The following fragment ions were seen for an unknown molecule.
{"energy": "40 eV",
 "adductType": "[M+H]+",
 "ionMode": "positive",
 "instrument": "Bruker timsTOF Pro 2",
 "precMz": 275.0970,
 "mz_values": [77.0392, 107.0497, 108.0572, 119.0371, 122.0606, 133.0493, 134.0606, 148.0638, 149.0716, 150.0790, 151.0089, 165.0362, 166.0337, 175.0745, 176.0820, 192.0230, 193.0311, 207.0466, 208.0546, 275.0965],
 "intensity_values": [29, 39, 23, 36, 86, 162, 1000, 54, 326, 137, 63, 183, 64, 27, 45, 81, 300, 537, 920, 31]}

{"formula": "C13H14N4OS", "groups": "methoxy, nitrile, thioether, benzene ring", "smiles": "COc1ccc(-c2nnc(SCCCC#N)[nH]2)cc1"}
